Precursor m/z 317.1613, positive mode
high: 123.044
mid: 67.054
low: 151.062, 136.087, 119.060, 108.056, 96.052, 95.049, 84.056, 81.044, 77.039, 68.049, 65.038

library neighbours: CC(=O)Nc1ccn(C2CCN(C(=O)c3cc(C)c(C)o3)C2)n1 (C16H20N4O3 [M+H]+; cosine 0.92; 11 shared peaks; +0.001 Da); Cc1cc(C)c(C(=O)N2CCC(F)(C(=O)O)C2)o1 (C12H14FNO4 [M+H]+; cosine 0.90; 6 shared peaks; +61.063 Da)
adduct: [M+H]+
candidate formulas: C16H20N4O3 (+1.5 ppm), C15H25ClN2O3 (-4.3 ppm), C11H20F4N4O2 (+5.6 ppm), C8H25ClN8OS (-6.4 ppm), C9H25N4O6P (+9.0 ppm); 36 CHNOPSFCl formulas within 10 ppm
formula: C16H20N4O3
precursor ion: C16H21N4O3+
groups: amide; pyrrolidine; furan; pyrazole
name: N-{1-[1-(3,5-dimethylfuran-2-carbonyl)pyrrolidin-3-yl]-1H-pyrazol-3-yl}acetamide
smiles: c1(C(=O)N2CCC(n3ccc(NC(C)=O)n3)C2)oc(C)cc1C
instrument: Bruker timsTOF Pro 2
collision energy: 60 eV
ccs: 168.8
